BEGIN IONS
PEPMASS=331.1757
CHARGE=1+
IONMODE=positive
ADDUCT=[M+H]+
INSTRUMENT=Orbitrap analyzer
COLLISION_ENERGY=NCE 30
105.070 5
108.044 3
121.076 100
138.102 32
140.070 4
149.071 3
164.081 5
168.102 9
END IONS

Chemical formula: C17H22N4O3
Which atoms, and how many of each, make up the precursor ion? C17H23N4O3+
Give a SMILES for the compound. CCOc1ccc(NC(=O)NC2CCc3[nH]ncc3C2)cc1OC
